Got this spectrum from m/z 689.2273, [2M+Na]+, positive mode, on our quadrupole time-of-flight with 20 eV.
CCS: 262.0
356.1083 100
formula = C15H18F3NO4
